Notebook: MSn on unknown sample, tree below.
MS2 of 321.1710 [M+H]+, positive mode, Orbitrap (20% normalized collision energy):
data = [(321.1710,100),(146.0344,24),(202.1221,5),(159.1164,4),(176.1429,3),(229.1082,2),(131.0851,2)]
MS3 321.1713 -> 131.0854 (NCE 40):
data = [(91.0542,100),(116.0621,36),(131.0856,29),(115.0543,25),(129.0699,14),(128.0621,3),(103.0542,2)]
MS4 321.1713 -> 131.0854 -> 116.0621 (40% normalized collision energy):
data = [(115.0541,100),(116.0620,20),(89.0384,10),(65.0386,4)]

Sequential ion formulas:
C19H21N4O+ -(C9H10N4O)-> C10H11+ -(CH3)-> C9H8+
- Anyone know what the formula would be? C19H20N4O
- Structure, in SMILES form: Cc1ccccc1C1CCN(C(=O)c2ccc3n[nH]nc3c2)CC1
